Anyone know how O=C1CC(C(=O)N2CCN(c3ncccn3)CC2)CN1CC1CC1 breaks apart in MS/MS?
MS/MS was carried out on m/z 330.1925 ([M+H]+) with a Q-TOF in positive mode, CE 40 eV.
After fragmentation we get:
x=148.0873; I=999; ion=C8H10N3+ | x=122.0720; I=671; ion=C6H8N3+ | x=165.1140; I=458; ion=C8H13N4+ | x=247.1197; I=424; ion=C12H15N4O2+ | x=84.0812; I=279; ion=C5H10N+ | x=149.0855; I=267; ion=C9H11NO+ | x=126.0553; I=203; ion=C6H8NO2+ | x=259.1194; I=168; ion=C13H15N4O2+ | x=138.0556; I=143; ion=C7H8NO2+ | x=219.1250; I=91; ion=C11H15N4O+ | x=276.1467; I=79; ion=C13H18N5O2+ | x=84.0447; I=69; ion=C4H6NO+ | x=163.0981; I=65; ion=C8H11N4+ | x=98.0602; I=51; ion=C5H8NO+ | x=180.1021; I=46; ion=C10H14NO2+
Collision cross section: 170.9
